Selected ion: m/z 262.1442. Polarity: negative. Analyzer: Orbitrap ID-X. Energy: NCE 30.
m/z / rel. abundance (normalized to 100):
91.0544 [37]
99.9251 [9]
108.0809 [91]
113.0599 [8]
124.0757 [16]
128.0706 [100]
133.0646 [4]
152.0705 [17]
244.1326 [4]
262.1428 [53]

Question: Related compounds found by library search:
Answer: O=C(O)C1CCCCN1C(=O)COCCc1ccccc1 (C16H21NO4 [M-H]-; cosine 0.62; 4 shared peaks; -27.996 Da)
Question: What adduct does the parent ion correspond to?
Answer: [M-H]-
Question: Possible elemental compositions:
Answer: C10H22ClN5O (+0.7 ppm), C9H22N5O2P (+1.4 ppm), C13H23F2NS (-1.7 ppm), C15H21NO3 (-2.5 ppm), C8H18FN7O2 (+3.3 ppm)
Question: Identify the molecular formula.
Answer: C15H21NO3
Question: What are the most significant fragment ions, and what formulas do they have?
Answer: 152.0705 C8H10NO2-; 128.0706 C6H10NO2-; 124.0757 C7H10NO-; 108.0809 C7H10N-; 91.0544 C7H7-
Question: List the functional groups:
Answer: carboxylic acid, alcohol, secondary amine, benzene ring
Question: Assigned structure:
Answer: O=C(O)C1(NC(CO)Cc2ccccc2)CCCC1
